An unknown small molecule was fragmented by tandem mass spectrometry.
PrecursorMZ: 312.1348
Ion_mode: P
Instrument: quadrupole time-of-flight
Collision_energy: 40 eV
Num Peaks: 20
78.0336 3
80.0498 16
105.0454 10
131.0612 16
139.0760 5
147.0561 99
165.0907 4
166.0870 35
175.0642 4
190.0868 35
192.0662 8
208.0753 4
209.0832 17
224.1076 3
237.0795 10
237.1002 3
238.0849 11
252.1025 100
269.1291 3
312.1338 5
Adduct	[M+H]+
Formula	C17H17N3O3
Smiles	COc1cc(C)c2c(c1)OC1(c3cccnc3)CC2NC(=O)N1
Name	5-methoxy-3-methyl-9-(pyridin-3-yl)-8-oxa-10,12-diazatricyclo[7.3.1.0,2,7]trideca-2,4,6-trien-11-one
